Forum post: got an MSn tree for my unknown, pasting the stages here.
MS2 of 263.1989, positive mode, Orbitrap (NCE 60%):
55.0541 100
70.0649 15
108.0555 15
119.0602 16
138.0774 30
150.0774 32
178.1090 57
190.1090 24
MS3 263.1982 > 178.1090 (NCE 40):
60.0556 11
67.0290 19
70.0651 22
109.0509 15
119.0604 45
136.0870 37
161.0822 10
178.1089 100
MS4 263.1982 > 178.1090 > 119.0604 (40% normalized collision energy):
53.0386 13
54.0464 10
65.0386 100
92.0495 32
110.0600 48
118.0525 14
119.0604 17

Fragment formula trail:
C13H23N6+ -(C5H11N)-> C8H12N5+ -(CH5N3)-> C7H7N2+
Ion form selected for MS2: [M+H]+. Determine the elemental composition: C13H22N6. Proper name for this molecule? Adriforant. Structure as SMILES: CNC1CCN(c2cc(NCC3CC3)nc(N)n2)C1.
